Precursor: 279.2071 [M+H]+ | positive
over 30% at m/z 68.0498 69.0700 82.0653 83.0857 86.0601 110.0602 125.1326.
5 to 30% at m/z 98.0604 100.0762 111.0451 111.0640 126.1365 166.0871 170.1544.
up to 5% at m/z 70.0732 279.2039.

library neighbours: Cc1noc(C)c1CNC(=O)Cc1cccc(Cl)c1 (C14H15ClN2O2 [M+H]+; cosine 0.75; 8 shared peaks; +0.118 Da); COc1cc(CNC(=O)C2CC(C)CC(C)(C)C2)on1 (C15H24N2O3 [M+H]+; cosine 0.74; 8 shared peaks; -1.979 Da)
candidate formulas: C16H26N2O2 (+1.4 ppm), C13H27FN2O3 (-2.7 ppm), C15H31ClO2 (-5.2 ppm); 7 CHNOPSFCl formulas within 10 ppm
formula: C16H26N2O2
fragments: 110.0602 C6H8NO+; 86.0601 C4H8NO+; 69.0700 C5H9+
groups: amide
smiles: Cc1noc(C)c1CNC(=O)C1(C)CCC(C)C1(C)C
name: (1R,3S)-N-[(3,5-dimethyl-1,2-oxazol-4-yl)methyl]-1,2,2,3-tetramethylcyclopentane-1-carboxamide
instrument: Bruker timsTOF Pro 2
collision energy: 40 eV
ccs: 169.9
